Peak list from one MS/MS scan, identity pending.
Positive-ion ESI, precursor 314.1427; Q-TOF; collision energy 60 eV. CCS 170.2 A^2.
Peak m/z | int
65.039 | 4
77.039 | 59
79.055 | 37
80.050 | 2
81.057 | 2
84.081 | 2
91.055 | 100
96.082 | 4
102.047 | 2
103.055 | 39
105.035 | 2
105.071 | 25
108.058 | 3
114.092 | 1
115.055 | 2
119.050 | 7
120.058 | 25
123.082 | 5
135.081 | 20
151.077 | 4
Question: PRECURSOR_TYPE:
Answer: [M+H]+
Question: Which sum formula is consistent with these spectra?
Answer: C15H23NO4S
Question: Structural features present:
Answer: alcohol; methoxy; sulfonamide; benzene ring; pyrrolidine
Question: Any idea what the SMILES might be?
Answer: O=S(=O)(c1cc(C)c(OC)cc1C)N1CC(C)C(CO)C1
